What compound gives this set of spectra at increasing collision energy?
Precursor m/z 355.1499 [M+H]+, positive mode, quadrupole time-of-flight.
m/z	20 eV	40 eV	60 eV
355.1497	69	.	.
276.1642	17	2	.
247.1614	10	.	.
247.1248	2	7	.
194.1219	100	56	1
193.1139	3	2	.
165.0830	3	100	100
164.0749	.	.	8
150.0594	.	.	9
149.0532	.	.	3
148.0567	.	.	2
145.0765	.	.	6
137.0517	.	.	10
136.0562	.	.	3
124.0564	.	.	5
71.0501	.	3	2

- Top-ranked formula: C17H23FN2O3S
- What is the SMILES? CCCN1CCN(C(=O)C2(S(C)(=O)=O)CCC2)c2cc(F)ccc21
